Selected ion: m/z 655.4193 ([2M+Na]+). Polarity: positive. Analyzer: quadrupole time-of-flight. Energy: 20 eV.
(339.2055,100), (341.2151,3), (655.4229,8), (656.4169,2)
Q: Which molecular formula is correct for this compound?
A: C19H28N2O2
Q: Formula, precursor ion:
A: C38H56N4NaO4+
